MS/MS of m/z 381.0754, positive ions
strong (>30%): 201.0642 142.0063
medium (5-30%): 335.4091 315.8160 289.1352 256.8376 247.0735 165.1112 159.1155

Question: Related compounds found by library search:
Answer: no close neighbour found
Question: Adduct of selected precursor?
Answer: [M+H]+
Question: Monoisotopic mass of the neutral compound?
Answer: 380.0676
Question: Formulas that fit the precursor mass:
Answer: C14H18F2N2O4S2 (+1.4 ppm), C11H17ClF4N4O2S (-4.1 ppm), C17H17FN2O3S2 (+4.4 ppm), C12H17F5N2O2S2 (+7.8 ppm), C19H18F2O2S2 (-9.2 ppm); 188 CHNOPSFCl formulas within 10 ppm
Question: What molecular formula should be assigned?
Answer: C14H18F2N2O4S2
Question: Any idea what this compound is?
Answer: N-[(3R)-1-(cyclopropanesulfonyl)piperidin-3-yl]-2,6-difluorobenzene-1-sulfonamide
Question: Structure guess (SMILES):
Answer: S(=O)(=O)(NC1CCCN(S(=O)(=O)C2CC2)C1)c1c(F)cccc1F
Question: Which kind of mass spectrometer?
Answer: Bruker timsTOF Pro 2
Question: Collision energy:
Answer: 40 eV
Question: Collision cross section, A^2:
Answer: 183.4
